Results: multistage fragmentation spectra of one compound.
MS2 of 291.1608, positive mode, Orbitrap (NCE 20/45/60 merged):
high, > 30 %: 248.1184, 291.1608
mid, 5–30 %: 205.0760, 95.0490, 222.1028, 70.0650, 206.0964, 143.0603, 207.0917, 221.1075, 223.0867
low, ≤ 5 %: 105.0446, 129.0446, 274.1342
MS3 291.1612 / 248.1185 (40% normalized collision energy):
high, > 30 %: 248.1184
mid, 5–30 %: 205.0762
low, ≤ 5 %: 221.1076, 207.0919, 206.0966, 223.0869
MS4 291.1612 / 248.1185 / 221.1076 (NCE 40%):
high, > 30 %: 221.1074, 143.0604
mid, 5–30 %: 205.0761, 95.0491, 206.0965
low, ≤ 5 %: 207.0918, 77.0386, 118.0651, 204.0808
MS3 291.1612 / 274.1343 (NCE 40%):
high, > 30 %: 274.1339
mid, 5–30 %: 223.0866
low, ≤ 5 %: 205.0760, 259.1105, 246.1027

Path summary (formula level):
C18H19N4+, minus C2H5N gives C16H14N3+, minus CHN gives C15H13N2+
C18H19N4+, minus H3N gives C18H16N3+
Adduct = [M+H]+
Formula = C18H18N4
Smiles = c1ccc(-c2nc(N3CCNCC3)nc3ccccc23)cc1
Name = 4-phenyl-2-(piperazin-1-yl)quinazoline
